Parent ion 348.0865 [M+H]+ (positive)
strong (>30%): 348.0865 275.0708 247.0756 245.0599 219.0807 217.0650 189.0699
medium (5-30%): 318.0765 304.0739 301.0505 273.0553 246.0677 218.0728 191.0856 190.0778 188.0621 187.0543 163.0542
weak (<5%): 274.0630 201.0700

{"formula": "C20H13NO5", "fragments": "247.0756 C17H11O2+, 245.0599 C17H9O2+, 217.0650 C16H9O+", "rdbe": "15", "groups": "lactam, benzene ring", "name": "Helioxanthin derivative 5-4-2", "smiles": "O=C1NCc2c1cc1ccc3c(c1c2-c1ccc2c(c1)OCO2)OCO3", "instrument": "Orbitrap ID-X, MSn scans merged into one pseudo-MS2", "collision_energy": "stepped or merged NCE 20/40/45/60"}
